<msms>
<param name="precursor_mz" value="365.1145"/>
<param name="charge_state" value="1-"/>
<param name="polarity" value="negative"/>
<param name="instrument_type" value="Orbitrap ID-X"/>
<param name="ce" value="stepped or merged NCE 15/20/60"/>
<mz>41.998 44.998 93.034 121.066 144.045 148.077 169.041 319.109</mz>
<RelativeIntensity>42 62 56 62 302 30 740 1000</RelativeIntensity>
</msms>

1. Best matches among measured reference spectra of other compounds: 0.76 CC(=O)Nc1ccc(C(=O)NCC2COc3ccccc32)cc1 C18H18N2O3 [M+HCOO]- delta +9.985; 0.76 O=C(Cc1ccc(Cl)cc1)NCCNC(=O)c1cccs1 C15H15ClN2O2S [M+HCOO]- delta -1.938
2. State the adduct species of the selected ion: [M+HCOO]-
3. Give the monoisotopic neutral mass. 320.1161
4. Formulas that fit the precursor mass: C19H16N2O3 (+0.6 ppm), C14H17ClN6O (+3.3 ppm), C16H23ClF2S (-4.4 ppm), C17H21O4P (-4.5 ppm); 28 CHNOPSFCl formulas within 5 ppm
5. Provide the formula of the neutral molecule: C19H16N2O3
6. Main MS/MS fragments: 319.109 C19H15N2O3-; 169.041 C10H5N2O-; 144.045 C9H6NO-
7. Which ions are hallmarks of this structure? 41.998 = cyanate
8. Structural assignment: CC1Oc2ccccc2C1NC(=O)c1c[nH]c(=O)c2ccccc12
